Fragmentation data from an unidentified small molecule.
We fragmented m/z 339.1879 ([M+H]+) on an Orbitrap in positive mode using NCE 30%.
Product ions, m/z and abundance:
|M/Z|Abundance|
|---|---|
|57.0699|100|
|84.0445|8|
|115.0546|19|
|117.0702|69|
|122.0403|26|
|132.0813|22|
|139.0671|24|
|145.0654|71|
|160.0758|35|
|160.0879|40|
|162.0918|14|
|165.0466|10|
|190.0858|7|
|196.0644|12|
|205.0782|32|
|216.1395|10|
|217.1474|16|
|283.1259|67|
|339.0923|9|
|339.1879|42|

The [M+H]+ assignment implies a neutral mass of 339.1879 - 1.0073 = 338.1806 Da.
Neutral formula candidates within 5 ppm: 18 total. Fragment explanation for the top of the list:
C18H24F2N2O2 +0.1 ppm, 90%
C13H22N8O3 -2.6 ppm, 66%
C21H23FN2O +3.5 ppm, 92%
Fragment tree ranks C21H23FN2O first (+3.5 ppm, RDBE 11).
Explained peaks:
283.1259 C17H16FN2O+, loss of butene (C4H8)
160.0758 C10H10NO+, loss of C11H14FN
145.0654 C10H9O+, loss of C11H15FN2
117.0702 C9H9+, loss of C12H15FN2O
57.0699 C4H9+, loss of C17H15FN2O; butyl cation
Possible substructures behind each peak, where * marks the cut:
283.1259 *c1ccc(C2CC2C(=O)NN=Cc2cccc(F)c2)cc1
160.0758 *NC(=O)C1CC1c1ccc(*)cc1
145.0654 *C(=O)C1CC1c1ccc(*)cc1
57.0699 *C(C)(C)C
Match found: C21H23FN2O / CC(C)(C)c1ccc(C2CC2C(=O)NN=Cc2cccc(F)c2)cc1
